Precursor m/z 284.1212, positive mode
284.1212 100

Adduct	[M]+
Formula	C16H18N3S+
Instrument	Orbitrap ID-X
Collision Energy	NCE 20
